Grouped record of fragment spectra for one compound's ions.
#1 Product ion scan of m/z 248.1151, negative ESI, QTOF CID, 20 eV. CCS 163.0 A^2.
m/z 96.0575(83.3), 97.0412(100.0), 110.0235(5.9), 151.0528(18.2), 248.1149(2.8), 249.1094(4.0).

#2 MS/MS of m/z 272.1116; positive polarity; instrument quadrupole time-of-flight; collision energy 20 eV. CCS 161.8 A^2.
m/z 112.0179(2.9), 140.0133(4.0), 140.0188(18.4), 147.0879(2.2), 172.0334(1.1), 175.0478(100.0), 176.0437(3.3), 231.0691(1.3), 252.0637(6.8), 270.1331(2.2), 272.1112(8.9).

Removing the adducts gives 249.1224 from 248.1151 as [M-H]-, 249.1224 from 272.1116 as [M+Na]+.
Which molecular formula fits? C11H15N5O2. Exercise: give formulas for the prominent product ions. from the [M+Na]+ precursor, 175.0478 C7H8N2NaO2+. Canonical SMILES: o1nc(NC(=O)CCn2nc(C)nc2C)cc1C.
